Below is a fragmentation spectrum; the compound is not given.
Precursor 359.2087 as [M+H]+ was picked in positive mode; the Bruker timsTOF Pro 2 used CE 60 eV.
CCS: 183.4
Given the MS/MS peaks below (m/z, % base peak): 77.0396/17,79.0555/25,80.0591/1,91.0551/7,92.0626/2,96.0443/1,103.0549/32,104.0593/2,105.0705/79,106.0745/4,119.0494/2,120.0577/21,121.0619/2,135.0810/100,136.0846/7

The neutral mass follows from [M+H]+ as 359.2087 - 1.0073 = 358.2014 Da.
43 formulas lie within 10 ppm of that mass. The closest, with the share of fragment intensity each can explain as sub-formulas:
C16H27FN4O4 -0.6 ppm, 100%
C17H31N2O4P -2.0 ppm, 100%
C19H26N4O3 +2.6 ppm, 100%
C13H27N8O2P +5.5 ppm, 100%
Result: C19H26N4O3 (+2.6 ppm, RDBE 9). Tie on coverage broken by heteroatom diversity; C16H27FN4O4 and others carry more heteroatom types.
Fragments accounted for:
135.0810 C9H11O+, loss of C10H16N4O2
105.0705 C8H9+, loss of C11H18N4O3
103.0549 C8H7+, loss of C11H20N4O3
91.0551 C7H7+, loss of C12H20N4O3; benzyl/tropylium
79.0555 C6H7+, loss of C13H20N4O3
77.0396 C6H5+, loss of C13H22N4O3; phenyl
Q: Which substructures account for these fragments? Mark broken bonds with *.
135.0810 *CCc1ccc(OC)cc1
105.0705 *CCc1ccc(*)cc1
103.0549 *CCc1ccc(*)cc1
91.0551 *Cc1ccc(*)cc1
We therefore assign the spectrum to O=C(NCc1cc(C)on1)N1CCN(CCc2ccc(OC)cc2)CC1, a compound of formula C19H26N4O3.
